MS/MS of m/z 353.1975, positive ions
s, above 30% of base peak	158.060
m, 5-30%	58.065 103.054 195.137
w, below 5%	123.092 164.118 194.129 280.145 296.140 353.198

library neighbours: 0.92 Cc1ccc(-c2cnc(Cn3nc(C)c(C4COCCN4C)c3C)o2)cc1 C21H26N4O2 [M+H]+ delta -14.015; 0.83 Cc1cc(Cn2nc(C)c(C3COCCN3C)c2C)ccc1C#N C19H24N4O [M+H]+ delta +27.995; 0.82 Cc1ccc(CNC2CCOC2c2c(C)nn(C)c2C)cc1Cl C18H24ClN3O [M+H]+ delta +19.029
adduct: [M+H]+
candidate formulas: C20H24N4O2 (+0.8 ppm), C14H30Cl2N6 (-1.9 ppm), C17H25FN4O3 (-2.4 ppm), C19H29ClN2O2 (-4.4 ppm); 21 CHNOPSFCl formulas within 5 ppm
formula: C20H24N4O2
fragments: 280.145 C17H18N3O+; 158.060 C10H8NO+; 58.065 C3H8N+
rdbe: 11
smiles: Cc1nn(Cc2ncc(-c3ccccc3)o2)c(C)c1C1COCCN1C
name: 3-{3,5-dimethyl-1-[(5-phenyl-1,3-oxazol-2-yl)methyl]-1H-pyrazol-4-yl}-4-methylmorpholine
instrument: Orbitrap ID-X
collision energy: NCE 30
